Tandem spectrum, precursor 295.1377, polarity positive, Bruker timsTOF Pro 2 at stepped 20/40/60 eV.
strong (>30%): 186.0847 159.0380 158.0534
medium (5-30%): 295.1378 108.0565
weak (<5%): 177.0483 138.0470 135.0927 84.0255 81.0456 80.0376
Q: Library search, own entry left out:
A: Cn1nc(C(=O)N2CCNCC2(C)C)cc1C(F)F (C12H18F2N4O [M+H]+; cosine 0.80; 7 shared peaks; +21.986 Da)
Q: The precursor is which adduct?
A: [M+H]+
Q: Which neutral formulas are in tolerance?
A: C13H21ClF2N2O (-2.1 ppm), C9H22N6OS2 (+2.6 ppm), C14H16F2N4O (+4.1 ppm), C14H24F2S2 (+5.7 ppm), C13H26O3S2 (-6.5 ppm); 26 CHNOPSFCl formulas within 10 ppm
Q: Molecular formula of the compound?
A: C14H16F2N4O
Q: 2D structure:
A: CCN(C(=O)c1cc(C(F)F)n(C)n1)c1ncccc1C
